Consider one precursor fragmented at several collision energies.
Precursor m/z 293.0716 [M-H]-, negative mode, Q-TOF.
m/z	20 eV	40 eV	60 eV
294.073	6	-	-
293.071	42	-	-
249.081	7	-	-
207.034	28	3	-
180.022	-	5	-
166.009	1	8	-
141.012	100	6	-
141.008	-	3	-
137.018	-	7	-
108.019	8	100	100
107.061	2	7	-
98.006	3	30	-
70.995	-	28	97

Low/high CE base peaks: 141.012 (C5H5N2OS-) / 108.019 (C4H2N3O-).
Question: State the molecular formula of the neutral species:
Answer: C12H14N4O3S
Question: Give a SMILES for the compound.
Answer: n1c(NC(=O)c2scnc2C)ccn1C(C)(C)C(=O)O
